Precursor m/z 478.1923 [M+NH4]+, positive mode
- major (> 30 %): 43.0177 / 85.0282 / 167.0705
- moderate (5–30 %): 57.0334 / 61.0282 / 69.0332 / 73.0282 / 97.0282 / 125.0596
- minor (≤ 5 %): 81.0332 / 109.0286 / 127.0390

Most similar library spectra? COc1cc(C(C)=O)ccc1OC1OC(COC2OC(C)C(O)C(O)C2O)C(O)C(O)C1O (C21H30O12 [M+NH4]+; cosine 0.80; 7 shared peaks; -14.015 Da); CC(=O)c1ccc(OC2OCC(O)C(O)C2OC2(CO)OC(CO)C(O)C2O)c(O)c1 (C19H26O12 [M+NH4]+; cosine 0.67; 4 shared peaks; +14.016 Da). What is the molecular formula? C20H28O12. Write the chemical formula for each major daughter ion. 167.0705 C9H11O3+, 125.0596 C7H9O2+, 85.0282 C4H5O2+, 69.0332 C4H5O+, 43.0177 C2H3O+. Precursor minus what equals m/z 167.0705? C11H21NO9. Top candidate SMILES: COc1cc(C(C)=O)ccc1OC1OC(COC2OCC(O)C(O)C2O)C(O)C(O)C1O. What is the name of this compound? Neolloydosin. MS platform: Orbitrap ID-X. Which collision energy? 60% (normalized).
